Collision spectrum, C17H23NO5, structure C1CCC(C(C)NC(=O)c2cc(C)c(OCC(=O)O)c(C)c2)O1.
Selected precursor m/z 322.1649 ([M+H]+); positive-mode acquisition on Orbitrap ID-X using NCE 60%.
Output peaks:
{"peak_list": [[91.0539,9],[93.0695,5],[95.0488,4],[103.0539,3],[105.0696,4],[119.0489,2],[120.0567,11],[121.0645,8],[137.0594,10],[148.0517,8],[149.0594,100],[207.0654,18]]}
